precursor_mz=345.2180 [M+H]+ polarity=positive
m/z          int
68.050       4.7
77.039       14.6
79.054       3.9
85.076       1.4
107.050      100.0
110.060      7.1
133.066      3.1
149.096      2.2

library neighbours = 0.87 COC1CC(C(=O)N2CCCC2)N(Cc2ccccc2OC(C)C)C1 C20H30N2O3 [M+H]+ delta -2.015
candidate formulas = C13H28N8OS (+0.1 ppm), C20H28N2O3 (+2.1 ppm), C18H25FN6 (-5.1 ppm), C15H26F2N6O (-8.4 ppm); 27 CHNOPSFCl formulas within 10 ppm
formula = C20H28N2O3
diagnostic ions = 107.050 = hydroxybenzyl, 77.039 = phenyl
groups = amide, benzene ring
smiles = Cc1noc(C)c1CC(=O)NC(C)CCc1ccc(OC(C)C)cc1
instrument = Bruker timsTOF Pro 2
collision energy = 60 eV
ccs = 175.7
